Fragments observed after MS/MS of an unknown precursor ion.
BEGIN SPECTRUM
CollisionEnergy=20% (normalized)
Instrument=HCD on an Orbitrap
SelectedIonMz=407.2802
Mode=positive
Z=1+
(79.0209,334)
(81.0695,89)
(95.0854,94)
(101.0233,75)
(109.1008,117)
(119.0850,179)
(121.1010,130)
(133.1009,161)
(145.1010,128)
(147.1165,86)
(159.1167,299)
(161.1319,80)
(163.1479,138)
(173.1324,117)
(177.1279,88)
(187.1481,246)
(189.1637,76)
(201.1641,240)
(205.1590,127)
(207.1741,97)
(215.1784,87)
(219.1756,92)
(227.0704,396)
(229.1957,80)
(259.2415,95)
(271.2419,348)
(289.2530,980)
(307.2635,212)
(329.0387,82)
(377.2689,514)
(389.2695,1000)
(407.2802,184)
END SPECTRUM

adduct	[M+H-2H2O]+
formula	C24H42O7
smiles	CC(CCOC(=O)CCC(=O)O)CCC1(C)C(C)CCC2(C)C1CC(O)C(O)C2(C)O
